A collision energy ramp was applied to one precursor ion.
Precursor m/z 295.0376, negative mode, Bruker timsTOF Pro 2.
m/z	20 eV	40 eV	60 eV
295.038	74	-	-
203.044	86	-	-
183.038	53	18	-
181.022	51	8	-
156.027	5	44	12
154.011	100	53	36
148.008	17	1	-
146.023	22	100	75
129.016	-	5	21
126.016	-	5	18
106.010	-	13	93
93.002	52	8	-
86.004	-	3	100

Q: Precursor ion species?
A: [M-H]-
Q: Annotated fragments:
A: 203.044 C8H6F3N2O-; 183.038 C8H5F2N2O-; 181.022 C8H3F2N2O-; 156.027 C7H4F2NO-; 154.011 C7H2F2NO-; 148.008 C4H6NO3S-; 146.023 C6H3F3N-; 126.016 C6H2F2N-
Q: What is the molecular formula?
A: C10H11F3N2O3S
Q: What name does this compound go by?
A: 2-ethanesulfonamido-N-(2,3,4-trifluorophenyl)acetamide
Q: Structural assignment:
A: CCS(=O)(=O)NCC(=O)Nc1ccc(F)c(F)c1F
